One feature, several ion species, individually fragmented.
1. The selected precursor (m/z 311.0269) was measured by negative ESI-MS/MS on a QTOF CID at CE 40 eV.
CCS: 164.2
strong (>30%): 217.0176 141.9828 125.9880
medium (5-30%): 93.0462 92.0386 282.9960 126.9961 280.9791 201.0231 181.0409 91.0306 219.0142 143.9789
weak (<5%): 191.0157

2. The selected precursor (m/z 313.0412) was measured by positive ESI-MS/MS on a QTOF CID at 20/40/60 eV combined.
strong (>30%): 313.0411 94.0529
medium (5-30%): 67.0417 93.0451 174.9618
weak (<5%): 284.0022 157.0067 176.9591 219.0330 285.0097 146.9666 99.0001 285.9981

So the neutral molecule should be 312.0342 from 311.0269 as [M-H]-; 312.0339 from 313.0412 as [M+H]+.
Q: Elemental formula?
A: C13H13ClN2O3S
Q: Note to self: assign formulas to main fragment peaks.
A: from the [M-H]- precursor, 282.9960 C11H8ClN2O3S-, 126.9961 C6H4ClO-, 125.9880 C6H3ClO-, 93.0462 C5H5N2-, 92.0386 C5H4N2-
Q: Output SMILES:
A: CCOc1ccc(Cl)cc1S(=O)(=O)Nc1cccnc1
